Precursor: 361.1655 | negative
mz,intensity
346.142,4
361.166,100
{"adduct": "[M-H]-", "formula": "C20H26O6", "fragments": "346.142 C19H22O6-", "name": "Secoisolariciresinol", "smiles": "COc1cc(CC(CO)C(CO)Cc2ccc(O)c(OC)c2)ccc1O", "reported_from": "Vitis vinifera, Taxus wallichiana and 62 more", "instrument": "Orbitrap ID-X", "collision_energy": "NCE 20%"}
